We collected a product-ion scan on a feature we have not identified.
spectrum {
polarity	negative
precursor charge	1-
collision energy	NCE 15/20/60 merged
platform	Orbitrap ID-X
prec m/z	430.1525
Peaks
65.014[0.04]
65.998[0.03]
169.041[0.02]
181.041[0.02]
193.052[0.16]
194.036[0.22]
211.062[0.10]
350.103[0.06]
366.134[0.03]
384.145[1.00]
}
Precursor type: [M+HCOO]-
Identify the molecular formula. C22H19N5O2
What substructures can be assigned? amide; ketone; nitrile; benzene ring; pyrazole
Identify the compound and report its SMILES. Cc1ccc(C(=O)NC2CC2)cc1-n1ncc(C(=O)c2cccc(C#N)c2)c1N
Name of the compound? Acumapimod
